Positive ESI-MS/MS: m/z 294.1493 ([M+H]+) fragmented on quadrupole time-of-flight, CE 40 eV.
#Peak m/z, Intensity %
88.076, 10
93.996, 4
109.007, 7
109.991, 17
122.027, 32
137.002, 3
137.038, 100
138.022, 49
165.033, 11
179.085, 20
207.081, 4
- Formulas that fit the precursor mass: C11H21ClFN5O (+0.5 ppm), C14H22F3NS (-1.6 ppm), C11H23N3O4S (+3.7 ppm), C9H20FN7OS (-4.7 ppm); 21 CHNOPSFCl formulas within 10 ppm
- Predicted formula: C11H23N3O4S
- What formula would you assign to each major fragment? 179.085 C6H15N2O2S+; 165.033 C4H9N2O3S+; 138.022 C3H8NO3S+; 137.038 C3H9N2O2S+; 122.027 C3H8NO2S+
- Which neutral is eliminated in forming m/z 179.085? C5H9NO2
- Please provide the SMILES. CCN(CC(=O)NC(C)C)S(=O)(=O)N1CCOCC1
